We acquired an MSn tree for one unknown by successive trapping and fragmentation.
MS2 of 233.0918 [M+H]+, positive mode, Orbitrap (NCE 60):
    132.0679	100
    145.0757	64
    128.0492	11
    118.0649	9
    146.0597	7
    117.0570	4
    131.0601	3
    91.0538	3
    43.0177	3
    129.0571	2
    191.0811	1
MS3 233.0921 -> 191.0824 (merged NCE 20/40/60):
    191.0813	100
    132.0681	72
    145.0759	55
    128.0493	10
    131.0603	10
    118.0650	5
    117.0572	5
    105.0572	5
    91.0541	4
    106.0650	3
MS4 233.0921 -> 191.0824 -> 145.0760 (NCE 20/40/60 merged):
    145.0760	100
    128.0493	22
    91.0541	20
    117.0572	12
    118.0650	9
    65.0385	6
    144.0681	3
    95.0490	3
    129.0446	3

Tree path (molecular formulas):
C12H13N2O3+ -(C2H2O)-> C10H11N2O2+ -(CH2O2)-> C9H9N2+
{"formula": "C12H12N2O3", "smiles": "CC(=O)Nc1cccc2c1ccn2CC(=O)O"}
